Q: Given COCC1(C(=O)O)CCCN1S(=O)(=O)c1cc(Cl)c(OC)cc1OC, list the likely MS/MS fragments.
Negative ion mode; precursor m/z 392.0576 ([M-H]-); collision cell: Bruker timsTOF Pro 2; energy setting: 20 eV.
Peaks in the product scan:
[171.022]=28 / [234.984]=100 / [286.031]=6 / [316.042]=27 / [392.059]=34
